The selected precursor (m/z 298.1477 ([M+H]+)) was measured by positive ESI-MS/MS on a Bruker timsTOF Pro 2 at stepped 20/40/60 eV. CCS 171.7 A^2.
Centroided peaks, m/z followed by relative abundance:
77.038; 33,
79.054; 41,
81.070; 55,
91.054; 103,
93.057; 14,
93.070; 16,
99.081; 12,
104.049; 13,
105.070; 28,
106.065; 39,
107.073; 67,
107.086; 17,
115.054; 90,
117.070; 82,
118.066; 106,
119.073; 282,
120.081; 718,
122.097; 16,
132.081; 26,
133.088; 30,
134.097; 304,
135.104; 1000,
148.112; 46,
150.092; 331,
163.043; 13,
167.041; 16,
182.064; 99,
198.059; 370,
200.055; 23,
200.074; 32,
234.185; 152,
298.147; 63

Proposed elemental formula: C15H23NO3S. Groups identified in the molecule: aniline nitrogen, sulfonamide, benzene ring. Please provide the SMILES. CCc1cccc(C)c1NS(=O)(=O)CC1CCCCO1.
